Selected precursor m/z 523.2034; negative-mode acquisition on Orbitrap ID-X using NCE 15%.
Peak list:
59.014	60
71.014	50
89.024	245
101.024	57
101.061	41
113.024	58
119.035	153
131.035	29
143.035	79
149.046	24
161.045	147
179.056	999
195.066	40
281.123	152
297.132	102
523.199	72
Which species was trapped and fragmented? [M+HCOO]-. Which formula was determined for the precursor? C22H35O14-. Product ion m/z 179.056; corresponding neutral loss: C16H24O8. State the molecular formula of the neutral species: C21H34O12. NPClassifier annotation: Terpenoids / Monoterpenoids / Iridoids monoterpenoids. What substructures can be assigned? ester, alcohol, glycoside. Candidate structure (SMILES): CC(C)CC(=O)OC1OC=C(COC2OC(CO)C(O)C(O)C2O)C2CC(O)C(O)(CO)C12. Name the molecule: Kanokoside B.
